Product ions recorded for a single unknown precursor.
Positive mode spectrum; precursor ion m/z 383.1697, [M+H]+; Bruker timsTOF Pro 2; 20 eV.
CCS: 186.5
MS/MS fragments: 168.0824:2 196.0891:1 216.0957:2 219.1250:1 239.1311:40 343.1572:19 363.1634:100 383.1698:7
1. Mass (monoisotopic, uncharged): 382.1617
2. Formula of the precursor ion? C18H22F3N4O2+
3. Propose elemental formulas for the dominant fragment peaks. 363.1634 C18H21F2N4O2+; 343.1572 C18H20FN4O2+
4. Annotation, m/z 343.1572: C18H20FN4O2+
5. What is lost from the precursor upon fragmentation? FH (hydrogen fluoride) to 363.1634
6. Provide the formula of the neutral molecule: C18H21F3N4O2
7. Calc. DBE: 9
8. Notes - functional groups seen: urea, benzene ring, pyrazole, aryl fluoride
9. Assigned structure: CC(C)Cn1cc(NC(=O)N2CCOc3cc(F)ccc3C2)c(C(F)F)n1
